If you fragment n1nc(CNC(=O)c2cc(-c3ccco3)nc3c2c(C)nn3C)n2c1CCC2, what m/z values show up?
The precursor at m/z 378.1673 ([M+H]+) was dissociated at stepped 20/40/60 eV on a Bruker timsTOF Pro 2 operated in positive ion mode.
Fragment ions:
378.1684 : 1.00
212.0824 : 0.85
240.0772 : 0.28
122.0716 : 0.23
184.0875 : 0.09
269.1035 : 0.08
171.0556 : 0.06
169.0638 : 0.04
Collision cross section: 198.6
